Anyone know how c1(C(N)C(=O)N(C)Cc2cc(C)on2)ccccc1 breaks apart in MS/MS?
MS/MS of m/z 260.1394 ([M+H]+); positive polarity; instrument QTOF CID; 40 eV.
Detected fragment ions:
s, above 30% of base peak	106.065
m, 5-30%	79.055, 96.045, 215.119, 132.081, 127.087, 118.065, 91.054, 97.052, 201.103, 172.100, 144.081
CCS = 162.7
